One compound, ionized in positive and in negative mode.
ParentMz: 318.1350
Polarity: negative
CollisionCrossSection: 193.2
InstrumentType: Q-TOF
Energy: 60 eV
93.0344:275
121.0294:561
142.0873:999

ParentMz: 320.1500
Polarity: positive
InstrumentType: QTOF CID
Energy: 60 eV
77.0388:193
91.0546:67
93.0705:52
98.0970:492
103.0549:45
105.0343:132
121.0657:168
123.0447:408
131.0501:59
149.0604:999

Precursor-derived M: 319.1423 from 318.1350 as [M-H]-; 319.1427 from 320.1500 as [M+H]+.
Which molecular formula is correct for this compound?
C17H21NO5
Formula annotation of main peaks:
from the [M-H]- precursor, 142.0873 C7H12NO2-, 121.0294 C7H5O2-, 93.0344 C6H5O-
Suggested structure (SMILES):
CC1(C(=O)O)CCCN(C(=O)Cc2ccc3c(c2)OCCO3)C1
